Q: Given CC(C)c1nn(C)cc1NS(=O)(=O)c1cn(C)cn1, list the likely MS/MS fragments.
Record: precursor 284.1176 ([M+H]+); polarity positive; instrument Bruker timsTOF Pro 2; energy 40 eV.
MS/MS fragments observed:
{204.125:26 176.093:32 162.102:20 149.082:28 138.103:649[C7H12N3+] 124.088:35[C6H10N3+] 123.080:34 122.071:96[C6H8N3+] 110.072:48 108.056:52 97.076:137 96.069:32 96.056:35[C4H6N3+] 83.061:1000[C4H7N2+] 82.053:57[C4H6N2+] 80.050:114 69.045:33[C3H5N2+]}
Collision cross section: 165.7
